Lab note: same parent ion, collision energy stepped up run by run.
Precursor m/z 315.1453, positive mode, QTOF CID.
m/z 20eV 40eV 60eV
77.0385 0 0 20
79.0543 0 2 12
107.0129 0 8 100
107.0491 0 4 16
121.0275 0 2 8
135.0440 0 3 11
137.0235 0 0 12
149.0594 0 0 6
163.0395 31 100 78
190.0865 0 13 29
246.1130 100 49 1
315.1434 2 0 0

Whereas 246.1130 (C14H16NO3+) is the most intense fragment under gentle conditions, 107.0129 (C6H3O2+) prevails under harsh ones.
{"adduct": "[M+H]+", "fragments": "246.1130 C14H16NO3+, 190.0865 C11H12NO2+, 163.0395 C9H7O3+, 137.0235 C7H5O3+, 135.0440 C8H7O2+, 107.0491 C7H7O+, 107.0129 C6H3O2+, 79.0543 C6H7+", "formula": "C16H18N4O3", "smiles": "O=C(c1cccc2c1OCCO2)N1CCCC1Cn1ccnn1"}
